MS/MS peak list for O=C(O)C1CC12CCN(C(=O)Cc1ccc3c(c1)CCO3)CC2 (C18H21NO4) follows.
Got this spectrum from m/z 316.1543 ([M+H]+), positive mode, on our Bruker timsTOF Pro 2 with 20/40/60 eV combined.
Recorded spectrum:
# mz | norm. int.
77.0394 | 0.044
79.0550 | 0.047
81.0704 | 0.029
103.0548 | 0.038
105.0705 | 0.089
109.0657 | 0.067
110.0970 | 0.040
133.0655 | 1.000
138.0918 | 0.352
156.1024 | 0.177
190.0868 | 0.061
270.1500 | 0.028
298.1441 | 0.187
316.1548 | 0.706
